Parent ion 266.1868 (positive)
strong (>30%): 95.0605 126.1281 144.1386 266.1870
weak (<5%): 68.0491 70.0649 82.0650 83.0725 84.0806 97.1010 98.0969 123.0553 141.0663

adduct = [M+H]+
formula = C14H23N3O2
precursor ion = C14H24N3O2+
fragments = 144.1386 C8H18NO+, 126.1281 C8H16N+, 95.0605 C5H7N2+
name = 1-[3-(hydroxymethyl)-3-propylpyrrolidin-1-yl]-2-(5-methyl-1H-pyrazol-3-yl)ethan-1-one
smiles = CCCC1(CO)CCN(C(=O)Cc2cc(C)[nH]n2)C1
instrument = Bruker timsTOF Pro 2
collision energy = stepped 20/40/60 eV
ccs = 164.3
